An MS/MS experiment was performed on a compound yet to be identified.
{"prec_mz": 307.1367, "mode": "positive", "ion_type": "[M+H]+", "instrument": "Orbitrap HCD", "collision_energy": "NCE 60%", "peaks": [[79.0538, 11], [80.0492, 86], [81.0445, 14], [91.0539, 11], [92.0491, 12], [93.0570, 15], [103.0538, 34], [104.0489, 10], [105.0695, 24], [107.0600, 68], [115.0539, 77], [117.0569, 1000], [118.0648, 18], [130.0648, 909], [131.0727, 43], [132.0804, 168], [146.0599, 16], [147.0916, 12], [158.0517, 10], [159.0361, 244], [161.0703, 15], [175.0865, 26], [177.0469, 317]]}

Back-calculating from [M+H]+, 307.1367 - 1.0073 yields a neutral mass of 306.1294 Da.
Mass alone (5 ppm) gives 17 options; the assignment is C15H16F2N4O, error +0.7 ppm, RDBE 9.
Key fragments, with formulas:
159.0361 C6H5F2N2O+, loss of C9H12N2
132.0804 C9H10N+, loss of C6H7F2N3O
130.0648 C9H8N+, loss of C6H9F2N3O
115.0539 C9H7+, loss of C6H10F2N4O
107.0600 C6H7N2+, loss of C9H10F2N2O
103.0538 C8H7+, loss of C7H10F2N4O
80.0492 C5H6N+, loss of C10H11F2N3O
Spectrum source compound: Cn1nc(C(=O)NC(c2cccnc2)C2CC2)cc1C(F)F, C15H16F2N4O.
